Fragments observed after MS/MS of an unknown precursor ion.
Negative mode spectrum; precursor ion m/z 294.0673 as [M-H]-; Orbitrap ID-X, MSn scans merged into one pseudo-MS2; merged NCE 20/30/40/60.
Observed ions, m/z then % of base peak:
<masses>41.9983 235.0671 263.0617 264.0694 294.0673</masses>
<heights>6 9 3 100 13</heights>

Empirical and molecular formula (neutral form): C16H10FN3O2
Canonical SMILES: O=Nc1c(-c2c(O)[nH]c3ccc(F)cc23)[nH]c2ccccc12
What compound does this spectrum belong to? 5'-fluoroindirubinoxime
